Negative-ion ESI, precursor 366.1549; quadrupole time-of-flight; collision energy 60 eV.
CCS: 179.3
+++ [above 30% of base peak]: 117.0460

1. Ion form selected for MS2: [M-H]-
2. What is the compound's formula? C17H20F3N5O
3. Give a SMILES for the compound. CC1(C)C(C(F)(F)F)CCN1C(=O)NCc1ncnn1-c1ccccc1
